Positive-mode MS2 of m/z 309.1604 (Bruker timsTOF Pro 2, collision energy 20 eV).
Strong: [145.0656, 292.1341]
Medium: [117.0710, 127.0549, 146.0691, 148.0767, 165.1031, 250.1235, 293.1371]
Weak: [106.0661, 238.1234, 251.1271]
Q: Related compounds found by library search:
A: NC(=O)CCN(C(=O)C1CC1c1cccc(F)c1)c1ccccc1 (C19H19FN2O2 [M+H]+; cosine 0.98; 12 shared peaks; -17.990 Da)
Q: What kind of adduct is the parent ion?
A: [M+H]+
Q: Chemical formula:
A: C19H20N2O2
Q: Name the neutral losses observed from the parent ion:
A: H3N (ammonia) to 292.1341
Q: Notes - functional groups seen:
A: amide; benzene ring
Q: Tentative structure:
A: NC(=O)CCN(C(=O)C1CC1c1ccccc1)c1ccccc1
